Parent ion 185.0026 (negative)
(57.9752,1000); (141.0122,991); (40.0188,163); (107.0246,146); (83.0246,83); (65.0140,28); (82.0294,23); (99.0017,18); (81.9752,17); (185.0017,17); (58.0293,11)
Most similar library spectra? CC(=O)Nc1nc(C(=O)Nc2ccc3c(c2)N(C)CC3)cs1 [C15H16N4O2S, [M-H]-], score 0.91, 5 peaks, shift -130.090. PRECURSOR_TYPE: [M-H]-. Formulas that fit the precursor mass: C6H6N2O3S (-0.2 ppm), C4H8F2N2S2 (+1.0 ppm), C5H8ClFO4 (+1.9 ppm), C4H8FO5P (+2.9 ppm), C9H2F4 (+3.3 ppm). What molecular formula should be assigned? C6H6N2O3S. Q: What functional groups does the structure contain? carboxylic acid; amide; thiazole. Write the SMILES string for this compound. CC(=O)Nc1nc(C(=O)O)cs1. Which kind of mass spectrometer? Orbitrap ID-X. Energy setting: 20% (normalized).
